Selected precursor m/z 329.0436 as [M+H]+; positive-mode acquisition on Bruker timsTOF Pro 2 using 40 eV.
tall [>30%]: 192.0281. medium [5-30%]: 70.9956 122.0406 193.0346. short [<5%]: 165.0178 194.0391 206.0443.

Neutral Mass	328.0352
Precursor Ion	C13H14FN2O3S2+
Fragments	192.0281 C10H7FNS+
Formula	C13H13FN2O3S2
Rdbe	8
Groups	amide; benzene ring; thiazole; aryl fluoride
Smiles	CNC(=O)CS(=O)(=O)Cc1csc(-c2ccccc2F)n1
